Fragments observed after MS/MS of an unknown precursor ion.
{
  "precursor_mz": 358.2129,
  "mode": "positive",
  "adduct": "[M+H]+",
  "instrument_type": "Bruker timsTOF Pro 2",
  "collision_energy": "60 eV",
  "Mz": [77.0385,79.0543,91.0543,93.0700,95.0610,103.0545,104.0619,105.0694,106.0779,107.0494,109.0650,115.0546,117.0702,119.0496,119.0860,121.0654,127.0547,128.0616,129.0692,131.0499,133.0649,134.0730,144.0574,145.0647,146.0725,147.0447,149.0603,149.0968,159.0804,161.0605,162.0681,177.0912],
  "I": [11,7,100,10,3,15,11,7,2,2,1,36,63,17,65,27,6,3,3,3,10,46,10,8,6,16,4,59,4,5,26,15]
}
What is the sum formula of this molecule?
C20H27N3O3
What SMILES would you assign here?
COc1cc(CNC2CCCOC2c2cnn(C)c2)c2c(c1)CC(C)O2
